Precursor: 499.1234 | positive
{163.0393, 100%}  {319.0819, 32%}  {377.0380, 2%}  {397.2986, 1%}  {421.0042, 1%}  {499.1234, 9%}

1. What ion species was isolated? [M+H-H2O]+
2. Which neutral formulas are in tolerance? C25H24O12 (-0.2 ppm), C20H25ClF4N2O7 (-3.8 ppm), C19H34Cl2F3O4PS (+4.3 ppm), C34H22ClFO2 (-4.9 ppm); 287 CHNOPSFCl formulas within 5 ppm
3. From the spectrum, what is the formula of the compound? C25H24O12
4. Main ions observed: 319.0819 C16H15O7+, 163.0393 C9H7O3+
5. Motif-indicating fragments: 163.0393 = caffeoyl acylium
6. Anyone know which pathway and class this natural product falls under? Shikimates and Phenylpropanoids / Phenylpropanoids (C6-C3) / Cinnamic acids and derivatives
7. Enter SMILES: O=C(C=Cc1ccc(O)c(O)c1)OC1CC(O)(C(=O)O)CC(OC(=O)C=Cc2ccc(O)c(O)c2)C1O
8. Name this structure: Dicaffeoylquinic acid
9. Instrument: Orbitrap ID-X
10. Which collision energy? NCE 20
